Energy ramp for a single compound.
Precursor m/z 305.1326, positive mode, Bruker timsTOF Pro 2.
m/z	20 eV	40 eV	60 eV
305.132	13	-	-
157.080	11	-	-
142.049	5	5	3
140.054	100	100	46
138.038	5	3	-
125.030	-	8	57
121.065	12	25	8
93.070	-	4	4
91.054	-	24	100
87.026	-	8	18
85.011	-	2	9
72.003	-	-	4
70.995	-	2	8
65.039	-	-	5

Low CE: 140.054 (C7H10NS+) most intense. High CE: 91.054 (C7H7+) most intense.
- What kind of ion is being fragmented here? [M+H]+
- What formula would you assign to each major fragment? 157.080 C7H13N2S+, 140.054 C7H10NS+, 125.030 C6H7NS+, 121.065 C8H9O+, 91.054 C7H7+
- Proposed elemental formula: C16H20N2O2S
- Which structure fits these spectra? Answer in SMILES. CCc1cnc(C(C)NC(=O)Cc2ccccc2OC)s1
